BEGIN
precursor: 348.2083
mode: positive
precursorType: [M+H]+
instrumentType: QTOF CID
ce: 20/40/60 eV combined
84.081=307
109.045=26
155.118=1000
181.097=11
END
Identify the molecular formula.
C19H26FN3O2
Which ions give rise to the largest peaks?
155.118 C8H15N2O+, 84.081 C5H10N+
m/z 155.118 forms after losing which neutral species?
C11H12FNO
Fingerprint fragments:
109.045 = fluorobenzyl
Structure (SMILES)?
CCC(Cc1ccc(F)cc1)NC(=O)NC1CCN(C2CCC2)C1=O
Record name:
3-(1-cyclobutyl-2-oxopyrrolidin-3-yl)-1-[1-(4-fluorophenyl)butan-2-yl]urea
